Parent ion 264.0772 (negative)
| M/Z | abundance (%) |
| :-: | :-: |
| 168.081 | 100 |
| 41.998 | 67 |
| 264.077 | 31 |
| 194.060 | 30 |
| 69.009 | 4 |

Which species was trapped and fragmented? [M-H]-
Which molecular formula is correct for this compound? C15H11N3O2
MS2 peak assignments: 194.060 C13H8NO-; 168.081 C12H10N-; 41.998 CNO-
What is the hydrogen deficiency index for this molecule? 12
Class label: Benzene and substituted derivatives / Biphenyls and derivatives
Detected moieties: amide; nitrile; benzene ring
Suggested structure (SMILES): N#CC(=NO)C(=O)Nc1ccc(-c2ccccc2)cc1
Title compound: DHODH-IN-11
Which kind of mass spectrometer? Orbitrap ID-X
Energy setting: NCE 20
